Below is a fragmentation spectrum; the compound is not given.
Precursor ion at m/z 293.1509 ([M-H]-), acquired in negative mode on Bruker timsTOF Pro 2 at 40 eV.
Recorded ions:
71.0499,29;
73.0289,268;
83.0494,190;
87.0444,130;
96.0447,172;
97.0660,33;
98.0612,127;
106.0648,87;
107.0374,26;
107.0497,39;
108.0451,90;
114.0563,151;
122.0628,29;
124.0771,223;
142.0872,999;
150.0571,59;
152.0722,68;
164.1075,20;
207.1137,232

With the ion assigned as [M-H]-, the free molecule has mass 293.1509 + 1.0073 = 294.1582.
Taking C15H22N2O4 from the 21 candidates at 10 ppm (+0.7 ppm error, RDBE 6).
Interpreting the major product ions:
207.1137 C11H15N2O2-, loss of C4H6O2
142.0872 C7H12NO2-, loss of C8H9NO2
124.0771 C7H10NO-, loss of C8H11NO3
83.0494 C5H7O-, loss of C10H14N2O3
73.0289 C3H5O2-, loss of C12H16N2O2
Substructures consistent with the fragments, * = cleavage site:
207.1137 *N(C(=O)CCc1c(C)noc1C)C1CC1
142.0872 *N(CC(C)C(=O)O)C1CC1
124.0771 *CCc1c(C)noc1C
73.0289 *C(C)C(=O)O
Correct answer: Cc1noc(C)c1CCC(=O)N(CC(C)C(=O)O)C1CC1 with formula C15H22N2O4
